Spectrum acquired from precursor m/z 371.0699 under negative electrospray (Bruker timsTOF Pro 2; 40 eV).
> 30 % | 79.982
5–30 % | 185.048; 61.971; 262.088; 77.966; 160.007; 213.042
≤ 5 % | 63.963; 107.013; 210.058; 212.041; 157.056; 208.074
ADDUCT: [M-H]-
NEUTRAL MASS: 372.0780
FRAGMENTS: 262.088 C17H12NO2-; 160.007 C5H6NO3S-; 79.982 H2NO2S-; 77.966 NO2S-; 61.971 NOS-
FORMULA: C18H16N2O5S
GROUPS: amide, sulfonamide, benzene ring, furan
SMILES: Cc1oc(C(=O)Nc2ccc(Oc3ccccc3)cc2)cc1S(N)(=O)=O
